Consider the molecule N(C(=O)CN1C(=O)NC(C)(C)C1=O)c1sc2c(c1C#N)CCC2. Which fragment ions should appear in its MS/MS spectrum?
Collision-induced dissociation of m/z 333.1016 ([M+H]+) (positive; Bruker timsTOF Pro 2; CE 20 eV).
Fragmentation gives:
<pre>
333.1021: 100 "C15H17N4O3S+";
141.0664: 97 "C6H9N2O2+";
169.0616: 30 "C7H9N2O3+";
113.0716: 14 "C5H9N2O+";
205.0425: 9 "C10H9N2OS+";
248.0484: 5 "C11H10N3O2S+";
169.0558: 4;
165.0487: 2 "C8H9N2S+"
</pre>
CCS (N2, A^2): 181.1
